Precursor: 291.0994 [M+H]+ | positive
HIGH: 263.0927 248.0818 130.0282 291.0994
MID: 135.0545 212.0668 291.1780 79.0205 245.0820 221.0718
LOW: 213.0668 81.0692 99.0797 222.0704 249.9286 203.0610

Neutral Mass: 290.0916
Candidate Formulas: C8H16F2N2O7 (-1.5 ppm), C15H10N6O (+1.8 ppm), C14H14F4O2 (-3.0 ppm), C13H15N4O2P (-3.9 ppm); 26 CHNOPSFCl formulas within 5 ppm
Formula: C15H10N6O
Smiles: N#Cc1cccc(C(=O)Nc2cccc(-c3nn[nH]n3)c2)c1
Instrument: Orbitrap ID-X
Collision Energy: 15% (normalized)
